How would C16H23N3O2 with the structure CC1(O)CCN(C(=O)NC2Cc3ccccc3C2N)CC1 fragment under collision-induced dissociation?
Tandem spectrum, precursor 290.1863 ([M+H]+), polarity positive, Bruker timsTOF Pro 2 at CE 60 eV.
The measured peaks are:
strong (>30%): 79.054 [C6H7+] 81.070 [C6H9+] 82.065 [C5H8N+] 98.097 [C6H12N+]
medium (5-30%): 74.024 77.039 [C6H5+] 83.073 [C5H9N+] 96.081 [C6H10N+] 115.054 [C9H7+] 117.058 [C8H7N+] 130.066 [C9H8N+] 132.081 [C9H10N+]
CCS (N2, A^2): 173.9
